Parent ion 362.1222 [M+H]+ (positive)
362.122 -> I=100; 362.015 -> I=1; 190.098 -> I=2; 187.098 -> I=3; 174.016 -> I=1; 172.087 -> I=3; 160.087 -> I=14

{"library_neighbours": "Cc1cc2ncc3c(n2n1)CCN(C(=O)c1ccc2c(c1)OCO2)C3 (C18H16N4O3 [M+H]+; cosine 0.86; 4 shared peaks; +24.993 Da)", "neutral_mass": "361.1150", "candidate_formulas": "C10H22F2N5O3PS (+0.1 ppm), C17H14F3N5O (-0.3 ppm), C14H15N7O5 (+4.0 ppm); 45 CHNOPSFCl formulas within 5 ppm", "formula": "C17H14F3N5O", "fragments": "172.087 C10H10N3+; 160.087 C9H10N3+", "smiles": "Cc1cc2ncc3c(n2n1)CCN(C(=O)c1ccc(C(F)(F)F)nc1)C3", "instrument": "Orbitrap ID-X", "collision_energy": "NCE 20%"}
